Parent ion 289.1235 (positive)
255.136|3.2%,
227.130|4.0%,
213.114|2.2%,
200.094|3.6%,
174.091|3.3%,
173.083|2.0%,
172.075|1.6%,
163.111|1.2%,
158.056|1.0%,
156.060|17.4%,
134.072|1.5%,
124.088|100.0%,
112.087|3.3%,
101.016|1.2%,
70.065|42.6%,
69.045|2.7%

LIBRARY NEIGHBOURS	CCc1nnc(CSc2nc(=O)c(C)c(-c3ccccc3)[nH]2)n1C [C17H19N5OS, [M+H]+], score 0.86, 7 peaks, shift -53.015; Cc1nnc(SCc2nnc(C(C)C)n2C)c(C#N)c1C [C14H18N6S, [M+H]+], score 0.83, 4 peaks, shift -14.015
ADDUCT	[M+H]+
FORMULA	C13H16N6S
FRAGMENTS	156.060 C6H10N3S+; 124.088 C6H10N3+; 112.087 C5H10N3+
GROUPS	nitrile, thioether
SMILES	CCc1nnc(CSc2nnc(C)c(C)c2C#N)n1C
INSTRUMENT	Bruker timsTOF Pro 2
COLLISION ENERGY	40 eV
CCS	168.6
